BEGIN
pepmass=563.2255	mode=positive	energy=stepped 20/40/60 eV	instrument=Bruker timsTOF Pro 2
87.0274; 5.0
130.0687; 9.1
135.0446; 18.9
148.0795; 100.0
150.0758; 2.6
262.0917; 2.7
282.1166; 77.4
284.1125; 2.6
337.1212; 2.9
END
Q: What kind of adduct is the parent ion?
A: [2M+H]+
Q: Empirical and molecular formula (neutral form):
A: C14H19NO3S
Q: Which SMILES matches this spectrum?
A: Cc1ccc(O)c(C(=O)N2CCS(=O)CCC2C)c1
